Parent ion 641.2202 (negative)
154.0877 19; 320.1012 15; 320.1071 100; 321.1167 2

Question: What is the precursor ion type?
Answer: [2M-H]-
Question: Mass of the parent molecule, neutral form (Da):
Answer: 321.1132
Question: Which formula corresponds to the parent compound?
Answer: C17H20ClNO3
Question: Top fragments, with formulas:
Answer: 154.0877 C8H12NO2-
Question: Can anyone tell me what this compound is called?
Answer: 6-[3-(2-chlorophenyl)propanoyl]-6-azaspiro[2.5]octane-1-carboxylic acid
Question: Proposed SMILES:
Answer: O=C(O)C1CC12CCN(C(=O)CCc1ccccc1Cl)CC2
Question: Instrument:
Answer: Bruker timsTOF Pro 2
Question: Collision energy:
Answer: 20/40/60 eV combined
Question: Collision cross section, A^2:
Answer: 245.5
